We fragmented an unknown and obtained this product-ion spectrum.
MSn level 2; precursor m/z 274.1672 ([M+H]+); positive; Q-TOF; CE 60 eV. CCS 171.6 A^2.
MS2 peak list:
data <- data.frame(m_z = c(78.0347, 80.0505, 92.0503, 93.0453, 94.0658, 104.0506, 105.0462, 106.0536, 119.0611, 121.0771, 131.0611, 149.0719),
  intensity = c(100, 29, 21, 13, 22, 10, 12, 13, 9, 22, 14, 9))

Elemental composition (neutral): C14H19N5O. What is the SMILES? CC(C)n1cc(NC(=O)c2cccnc2N(C)C)cn1.
